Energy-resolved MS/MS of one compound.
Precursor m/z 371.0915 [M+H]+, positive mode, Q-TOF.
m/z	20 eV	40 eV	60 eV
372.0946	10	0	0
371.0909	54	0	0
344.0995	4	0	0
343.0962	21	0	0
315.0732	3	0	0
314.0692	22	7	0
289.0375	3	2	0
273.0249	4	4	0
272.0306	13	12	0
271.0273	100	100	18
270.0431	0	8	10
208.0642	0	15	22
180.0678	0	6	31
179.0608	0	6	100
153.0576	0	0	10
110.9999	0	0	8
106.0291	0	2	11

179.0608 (C12H7N2+) becomes the base peak at high energy, while 271.0273 (C14H8ClN2O2+) holds that role at low energy.
- Determine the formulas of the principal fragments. 343.0962 C17H16ClN4O2+, 314.0692 C16H13ClN3O2+, 271.0273 C14H8ClN2O2+, 270.0431 C14H9ClN3O+, 179.0608 C12H7N2+
- Suggest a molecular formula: C18H15ClN4O3
- Inferred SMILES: O=C1CN(C(=O)c2cc(-c3ccco3)n(-c3cccc(Cl)c3)n2)CCN1
- Known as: 4-[1-(3-chlorophenyl)-5-(furan-2-yl)-1H-pyrazole-3-carbonyl]piperazin-2-one
